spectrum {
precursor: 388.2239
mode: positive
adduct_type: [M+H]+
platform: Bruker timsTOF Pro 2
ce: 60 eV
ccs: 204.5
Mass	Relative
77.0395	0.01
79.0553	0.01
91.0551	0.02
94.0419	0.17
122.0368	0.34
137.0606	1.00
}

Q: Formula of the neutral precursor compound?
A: C21H29N3O4
Q: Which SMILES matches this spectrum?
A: CCOc1ccc(CN2CCC(OC)(c3nc(C4CC4)no3)CC2)cc1OC
Q: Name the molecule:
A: 4-(3-cyclopropyl-1,2,4-oxadiazol-5-yl)-1-[(4-ethoxy-3-methoxyphenyl)methyl]-4-methoxypiperidine
